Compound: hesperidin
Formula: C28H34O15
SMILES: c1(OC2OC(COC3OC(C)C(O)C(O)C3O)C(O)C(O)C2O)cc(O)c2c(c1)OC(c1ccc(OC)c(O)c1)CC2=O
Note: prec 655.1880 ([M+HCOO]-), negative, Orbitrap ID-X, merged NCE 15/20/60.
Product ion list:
big peaks (>30%): 164.0106 [C8H4O4-], 301.0705 [C16H13O6-]
mid-size peaks (5-30%): 125.0237 [C6H5O3-], 134.0366 [C8H6O2-], 151.0028 [C7H3O4-], 174.0313 [C10H6O3-], 199.0391, 201.0183 [C11H5O4-], 242.0574 [C14H10O4-], 257.0809 [C15H13O4-], 286.0471 [C15H10O6-], 609.1799 [C28H33O15-]
small peaks (<5%): 136.0158 [C7H4O3-], 200.0469, 215.0340 [C12H7O4-], 258.0522 [C14H10O5-]
